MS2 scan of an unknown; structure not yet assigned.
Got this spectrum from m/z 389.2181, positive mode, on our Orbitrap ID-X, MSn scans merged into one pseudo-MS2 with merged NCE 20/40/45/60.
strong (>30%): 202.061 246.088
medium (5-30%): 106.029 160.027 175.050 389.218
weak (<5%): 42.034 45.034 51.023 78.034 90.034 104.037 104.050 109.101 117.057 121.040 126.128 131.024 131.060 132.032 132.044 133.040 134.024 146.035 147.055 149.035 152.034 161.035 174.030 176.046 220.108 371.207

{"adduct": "[M+H]+", "formula": "C20H28N4O4", "smiles": "O=C(NCC1(O)CCCCCC1)Nc1ccc2nc(N3CCOCC3)oc2c1"}
